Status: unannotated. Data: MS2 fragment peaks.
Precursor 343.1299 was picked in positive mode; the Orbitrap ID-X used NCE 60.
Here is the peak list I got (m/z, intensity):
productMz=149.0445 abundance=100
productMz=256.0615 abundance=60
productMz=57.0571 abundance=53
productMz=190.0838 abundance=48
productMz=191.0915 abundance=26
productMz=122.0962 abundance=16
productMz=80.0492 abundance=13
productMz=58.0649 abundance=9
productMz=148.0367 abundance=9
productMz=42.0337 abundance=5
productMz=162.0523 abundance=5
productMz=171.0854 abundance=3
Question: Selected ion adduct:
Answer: [M+H]+
Question: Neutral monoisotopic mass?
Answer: 342.1225
Question: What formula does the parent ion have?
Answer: C13H22F3N2O3S+
Question: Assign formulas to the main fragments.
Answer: 256.0615 C9H13F3NO2S+; 191.0915 C9H12F3N+; 190.0838 C9H11F3N+; 149.0445 C6H6F3N+; 57.0571 C3H7N+
Question: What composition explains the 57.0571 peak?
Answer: C3H7N+
Question: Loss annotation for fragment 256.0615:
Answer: C4H9NO
Question: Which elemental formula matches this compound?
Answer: C13H21F3N2O3S
Question: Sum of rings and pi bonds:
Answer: 3
Question: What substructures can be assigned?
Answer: amide; tertiary amine; pyrrolidine; trifluoromethyl
Question: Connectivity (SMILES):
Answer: N1(CC(=O)NC(C)C)CC2C(C(F)(F)F)(CCCS2(=O)=O)C1
